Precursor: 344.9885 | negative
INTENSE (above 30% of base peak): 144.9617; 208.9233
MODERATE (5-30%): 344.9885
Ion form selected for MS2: [M-H]-. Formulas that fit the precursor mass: C8H15Cl2F2O6P (+1.8 ppm), C13H12Cl2N2O3S (+3.5 ppm), C19H4ClFN2O2 (+3.6 ppm), C18H12Cl2OS (-8.1 ppm); 138 CHNOPSFCl formulas within 10 ppm. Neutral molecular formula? C13H12Cl2N2O3S. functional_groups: sulfonamide; benzene ring; aryl chloride. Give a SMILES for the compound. Cc1noc(C2CC2)c1NS(=O)(=O)c1cccc(Cl)c1Cl. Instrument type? Bruker timsTOF Pro 2. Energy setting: 20 eV. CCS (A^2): 166.8.
